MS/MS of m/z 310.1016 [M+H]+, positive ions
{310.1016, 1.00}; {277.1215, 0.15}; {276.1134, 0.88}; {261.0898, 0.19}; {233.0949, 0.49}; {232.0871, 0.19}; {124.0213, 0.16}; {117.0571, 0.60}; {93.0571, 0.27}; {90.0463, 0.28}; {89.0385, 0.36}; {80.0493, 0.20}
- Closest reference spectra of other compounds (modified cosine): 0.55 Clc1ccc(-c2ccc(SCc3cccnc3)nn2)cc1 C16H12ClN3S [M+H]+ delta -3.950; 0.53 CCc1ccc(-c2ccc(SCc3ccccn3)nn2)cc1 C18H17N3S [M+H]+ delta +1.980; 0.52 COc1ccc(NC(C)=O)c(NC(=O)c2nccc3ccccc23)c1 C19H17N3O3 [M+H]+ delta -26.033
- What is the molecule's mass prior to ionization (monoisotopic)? 309.0936
- Which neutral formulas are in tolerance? C17H15N3OS (+2.4 ppm), C22H12FN (-3.4 ppm), C16H17ClFNO2 (+3.7 ppm), C15H17FNO3P (+4.3 ppm); 26 CHNOPSFCl formulas within 5 ppm
- What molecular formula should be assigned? C17H15N3OS
- Tentative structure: n1nc(SCc2ccncc2)ccc1-c1cccc(OC)c1
- MS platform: Orbitrap ID-X, MSn scans merged into one pseudo-MS2
- Collision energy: stepped or merged NCE 20/40/45/60
